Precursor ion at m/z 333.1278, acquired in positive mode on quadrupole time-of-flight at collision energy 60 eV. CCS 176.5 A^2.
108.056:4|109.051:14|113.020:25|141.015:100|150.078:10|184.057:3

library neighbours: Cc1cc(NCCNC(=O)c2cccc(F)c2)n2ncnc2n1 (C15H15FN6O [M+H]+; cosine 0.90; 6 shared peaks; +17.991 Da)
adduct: [M+H]+
formula: C15H14F2N6O
smiles: Cc1cc(NCCNC(=O)c2ccc(F)cc2F)n2ncnc2n1
